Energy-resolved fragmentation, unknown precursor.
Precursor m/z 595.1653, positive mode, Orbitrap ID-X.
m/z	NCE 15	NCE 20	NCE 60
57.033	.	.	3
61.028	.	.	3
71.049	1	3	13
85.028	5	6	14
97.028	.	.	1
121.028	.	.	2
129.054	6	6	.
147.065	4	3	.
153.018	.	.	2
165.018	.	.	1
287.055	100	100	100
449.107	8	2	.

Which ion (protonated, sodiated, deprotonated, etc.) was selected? [M+H]+. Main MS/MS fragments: 287.055 C15H11O6+, 85.028 C4H5O2+, 71.049 C4H7O+. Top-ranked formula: C27H30O15. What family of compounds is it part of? Flavonoids / Flavonoid glycosides. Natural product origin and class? Shikimates and Phenylpropanoids; Flavonoids. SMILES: CC1OC(OCC2OC(Oc3c(-c4ccc(O)cc4)oc4cc(O)cc(O)c4c3=O)C(O)C(O)C2O)C(O)C(O)C1O. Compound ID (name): Kaempferol 3-robinobioside.
